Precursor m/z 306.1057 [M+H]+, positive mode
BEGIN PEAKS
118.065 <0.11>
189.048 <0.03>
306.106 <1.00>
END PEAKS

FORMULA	C18H15N3S
GROUPS	nitrile, benzene ring, indole, thiophene
SMILES	N#Cc1c(N=Cc2c[nH]c3ccccc23)sc2c1CCCC2
INSTRUMENT	Orbitrap ID-X
COLLISION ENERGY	NCE 20
